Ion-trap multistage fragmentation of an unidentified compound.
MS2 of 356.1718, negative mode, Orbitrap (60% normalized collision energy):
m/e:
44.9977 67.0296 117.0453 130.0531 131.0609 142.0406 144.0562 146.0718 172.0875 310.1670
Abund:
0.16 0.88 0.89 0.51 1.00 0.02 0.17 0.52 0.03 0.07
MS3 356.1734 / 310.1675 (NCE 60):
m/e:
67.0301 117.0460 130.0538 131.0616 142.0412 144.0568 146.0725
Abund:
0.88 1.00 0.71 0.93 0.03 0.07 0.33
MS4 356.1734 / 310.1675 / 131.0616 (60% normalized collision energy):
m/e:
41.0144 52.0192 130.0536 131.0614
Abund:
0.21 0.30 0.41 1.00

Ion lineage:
C18H22N5O3-, minus CH2O2 gives C17H20N5O-, minus C9H13N3O gives C8H7N2-
Question: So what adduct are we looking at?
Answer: [M+HCOO]-
Question: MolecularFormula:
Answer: C17H21N5O
Question: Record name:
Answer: rac-(1R,2R)-2-{[(1H-indazol-7-yl)methyl]amino}-4-[(1H-pyrazol-1-yl)methyl]cyclopentan-1-ol
Question: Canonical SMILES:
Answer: OC1CC(Cn2cccn2)CC1NCc1cccc2cn[nH]c12
